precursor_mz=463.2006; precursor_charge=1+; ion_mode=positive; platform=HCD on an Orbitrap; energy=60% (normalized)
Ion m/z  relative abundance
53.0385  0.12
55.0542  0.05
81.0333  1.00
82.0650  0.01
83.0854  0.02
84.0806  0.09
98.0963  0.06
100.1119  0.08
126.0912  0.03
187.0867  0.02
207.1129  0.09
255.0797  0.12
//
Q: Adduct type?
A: [M+H]+
Q: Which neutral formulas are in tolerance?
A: C22H30N4O5S (-0.8 ppm), C28H25F3N2O (+3.1 ppm), C24H31ClF4O2 (-3.3 ppm); 112 CHNOPSFCl formulas within 5 ppm
Q: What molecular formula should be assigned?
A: C22H30N4O5S
Q: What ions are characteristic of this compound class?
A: 84.0806 = tetrahydropyridinium (piperidine type)
Q: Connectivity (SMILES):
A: O=C(NCc1ccco1)C1CCCN(S(=O)(=O)c2c[nH]c(C(=O)N3CCCCCC3)c2)C1
Q: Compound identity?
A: 1-{[5-(AZEPANE-1-CARBONYL)-1H-PYRROL-3-YL]SULFONYL}-N-[(FURAN-2-YL)METHYL]PIPERIDINE-3-CARBOXAMIDE
